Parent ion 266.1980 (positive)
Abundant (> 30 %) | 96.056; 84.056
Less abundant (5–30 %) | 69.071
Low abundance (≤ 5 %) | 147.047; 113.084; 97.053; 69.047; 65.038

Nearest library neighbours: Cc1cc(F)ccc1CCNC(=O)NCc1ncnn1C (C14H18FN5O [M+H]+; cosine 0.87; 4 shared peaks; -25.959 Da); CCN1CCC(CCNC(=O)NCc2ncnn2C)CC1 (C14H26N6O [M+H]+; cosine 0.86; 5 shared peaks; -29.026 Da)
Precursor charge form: [M+H]+
Calc. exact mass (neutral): 265.1903
What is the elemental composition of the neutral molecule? C13H23N5O
Exercise: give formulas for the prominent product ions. 113.084 C4H9N4+; 96.056 C4H6N3+; 84.056 C3H6N3+; 69.071 C5H9+
Identify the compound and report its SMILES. CC1CC(C)CC(NC(=O)NCc2ncnn2C)C1
Instrument: Bruker timsTOF Pro 2
Which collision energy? 60 eV
Collision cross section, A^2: 169.8
